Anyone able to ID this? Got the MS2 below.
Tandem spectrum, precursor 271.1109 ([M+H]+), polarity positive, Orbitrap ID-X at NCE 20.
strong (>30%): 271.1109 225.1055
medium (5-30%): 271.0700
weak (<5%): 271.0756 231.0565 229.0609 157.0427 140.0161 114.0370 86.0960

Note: [M+H]+ assumed; M = 271.1109 - 1.0073 = 270.1036 Da.
13 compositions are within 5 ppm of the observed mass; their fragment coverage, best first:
C12H18N2O3S -0.7 ppm, 93%
C9H19FN2O4S -4.9 ppm, 84%
C11H20ClFO4 +0.8 ppm, 83%
C10H20FO5P +1.4 ppm, 83%
In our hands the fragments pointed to C12H18N2O3S: -0.7 ppm, RDBE 5.
Observed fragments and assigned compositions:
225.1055 C11H17N2OS+, loss of formic acid (or H2O + CO) (CH2O2)
157.0427 C6H9N2OS+, loss of C6H10O2
Proposed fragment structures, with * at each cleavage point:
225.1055 *C(C)(NC(=O)c1sc(C)nc1C)C(C)C
157.0427 *NC(=O)c1sc(C)nc1C
Everything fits Cc1nc(C)c(C(=O)NC(C)(C(=O)O)C(C)C)s1, a C12H18N2O3S molecule.
